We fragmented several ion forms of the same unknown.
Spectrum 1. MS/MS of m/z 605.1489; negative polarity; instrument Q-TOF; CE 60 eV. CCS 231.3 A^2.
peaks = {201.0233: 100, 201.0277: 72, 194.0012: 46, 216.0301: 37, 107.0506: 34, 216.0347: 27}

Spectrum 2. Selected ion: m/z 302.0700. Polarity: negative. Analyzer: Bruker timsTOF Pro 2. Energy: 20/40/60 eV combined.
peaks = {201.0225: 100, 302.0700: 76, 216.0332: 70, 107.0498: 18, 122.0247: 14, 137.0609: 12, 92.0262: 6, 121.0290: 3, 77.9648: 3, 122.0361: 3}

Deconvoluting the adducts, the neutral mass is 303.0781 from 605.1489 as [2M-H]-; 303.0773 from 302.0700 as [M-H]-.
Formula	C12H17NO6S
Fragments	from the [M-H]- precursor, 216.0332 C8H10NO4S-, 201.0225 C8H9O4S-, 137.0609 C8H9O2-, 107.0498 C7H7O-, 92.0262 C6H4O-
Smiles	CCC(NS(=O)(=O)c1ccc(OC)cc1OC)C(=O)O
Name	(2R)-2-(2,4-dimethoxybenzenesulfonamido)butanoic acid
